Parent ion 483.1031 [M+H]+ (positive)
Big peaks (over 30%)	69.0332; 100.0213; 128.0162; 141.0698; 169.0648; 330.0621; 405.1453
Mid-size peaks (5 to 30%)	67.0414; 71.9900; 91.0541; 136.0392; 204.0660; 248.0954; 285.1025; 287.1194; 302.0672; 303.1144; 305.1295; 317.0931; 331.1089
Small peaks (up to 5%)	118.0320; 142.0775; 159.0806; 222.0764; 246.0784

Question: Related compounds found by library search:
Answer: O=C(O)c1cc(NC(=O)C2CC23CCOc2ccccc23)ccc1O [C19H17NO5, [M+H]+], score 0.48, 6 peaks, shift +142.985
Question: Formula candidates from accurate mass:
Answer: C19H18Cl2F2N8O (+2.0 ppm), C24H22N2O5S2 (-2.5 ppm), C18H20FN6O5PS (+4.3 ppm); 240 CHNOPSFCl formulas within 5 ppm
Question: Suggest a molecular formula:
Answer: C24H22N2O5S2
Question: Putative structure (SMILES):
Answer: CC(=Cc1ccccc1)C=C1SC(=S)N(CCCC(=O)Nc2ccc(C(=O)O)c(O)c2)C1=O
Question: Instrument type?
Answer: Orbitrap ID-X
Question: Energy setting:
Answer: merged NCE 15/20/60
